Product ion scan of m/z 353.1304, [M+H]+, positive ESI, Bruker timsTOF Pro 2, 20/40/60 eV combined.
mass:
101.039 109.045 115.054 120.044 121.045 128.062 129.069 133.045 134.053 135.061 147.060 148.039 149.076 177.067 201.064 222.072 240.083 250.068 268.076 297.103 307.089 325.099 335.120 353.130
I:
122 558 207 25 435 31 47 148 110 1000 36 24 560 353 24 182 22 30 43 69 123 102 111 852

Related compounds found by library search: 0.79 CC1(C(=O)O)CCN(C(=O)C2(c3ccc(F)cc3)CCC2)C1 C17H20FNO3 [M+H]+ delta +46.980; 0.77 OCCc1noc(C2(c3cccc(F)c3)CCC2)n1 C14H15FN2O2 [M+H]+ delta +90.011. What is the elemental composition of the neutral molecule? C20H17FN2O3. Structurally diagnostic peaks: 109.045 = fluorobenzyl. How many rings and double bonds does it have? 13. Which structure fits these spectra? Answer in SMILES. CN1C(=O)c2ccc(NC(=O)C3(c4cccc(F)c4)CCC3)cc2C1=O.
